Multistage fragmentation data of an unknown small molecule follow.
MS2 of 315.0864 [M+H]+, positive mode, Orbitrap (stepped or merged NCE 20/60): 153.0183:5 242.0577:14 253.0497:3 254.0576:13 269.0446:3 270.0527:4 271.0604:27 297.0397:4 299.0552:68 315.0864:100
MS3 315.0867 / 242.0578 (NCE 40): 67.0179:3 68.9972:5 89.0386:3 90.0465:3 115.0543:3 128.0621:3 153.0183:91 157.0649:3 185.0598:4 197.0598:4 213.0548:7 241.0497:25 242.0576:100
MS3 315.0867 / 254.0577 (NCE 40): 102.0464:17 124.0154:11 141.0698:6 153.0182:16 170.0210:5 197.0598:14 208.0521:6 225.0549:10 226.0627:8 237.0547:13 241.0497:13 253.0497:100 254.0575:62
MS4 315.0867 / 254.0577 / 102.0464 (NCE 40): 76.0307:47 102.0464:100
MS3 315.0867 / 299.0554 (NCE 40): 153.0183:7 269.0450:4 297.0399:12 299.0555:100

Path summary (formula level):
C17H15O6+, minus C3H5O2 gives C14H10O4+
C17H15O6+, minus C2H5O2 gives C15H10O4+, minus C7H4O4 gives C8H6+
C17H15O6+, minus CH4 gives C16H11O6+
1. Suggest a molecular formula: C17H14O6
2. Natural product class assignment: Shikimates and Phenylpropanoids > Flavonoids
3. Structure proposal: COc1ccc(-c2cc(=O)c3c(O)cc(O)cc3o2)cc1OC
4. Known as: 4'-METHYLCHRYSOERIOL
5. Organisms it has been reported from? Artemisia ludoviciana, Artemisia frigida
